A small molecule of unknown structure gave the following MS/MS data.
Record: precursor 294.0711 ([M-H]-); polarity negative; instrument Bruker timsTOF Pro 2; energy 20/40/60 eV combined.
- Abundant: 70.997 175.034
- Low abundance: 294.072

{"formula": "C16H13N3OS", "smiles": "Cc1nc(-c2ccncc2)sc1C(=O)Nc1ccccc1"}
